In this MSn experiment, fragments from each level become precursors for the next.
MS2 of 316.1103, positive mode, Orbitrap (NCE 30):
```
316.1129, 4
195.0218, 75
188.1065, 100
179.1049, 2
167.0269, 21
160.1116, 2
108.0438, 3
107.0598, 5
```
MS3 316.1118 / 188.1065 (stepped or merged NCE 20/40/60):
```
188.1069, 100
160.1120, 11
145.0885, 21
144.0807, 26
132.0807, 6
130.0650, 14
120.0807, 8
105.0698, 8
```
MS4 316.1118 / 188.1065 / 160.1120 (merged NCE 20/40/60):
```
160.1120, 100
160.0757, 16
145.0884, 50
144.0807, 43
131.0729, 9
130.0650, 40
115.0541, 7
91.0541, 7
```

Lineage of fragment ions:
C16H18N3O2S+, minus C4H4N2OS gives C12H14NO+, minus CO gives C11H14N+
Question: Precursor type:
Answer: [M+H]+
Question: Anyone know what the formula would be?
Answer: C16H17N3O2S
Question: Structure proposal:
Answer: Cc1cccc(C)c1NC(=O)CC1CSc2nccc(=O)n21
